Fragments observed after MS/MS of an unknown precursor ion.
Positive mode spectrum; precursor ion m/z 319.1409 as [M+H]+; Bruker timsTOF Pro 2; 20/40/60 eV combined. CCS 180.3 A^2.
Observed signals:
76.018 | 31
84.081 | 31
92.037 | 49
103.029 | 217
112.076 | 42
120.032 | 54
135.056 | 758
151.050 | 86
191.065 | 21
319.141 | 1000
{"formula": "C15H18N4O4", "groups": "lactam; alcohol; methoxy; pyridine", "smiles": "COc1cc(-c2noc(CN3CCCCC(O)C3=O)n2)ccn1"}
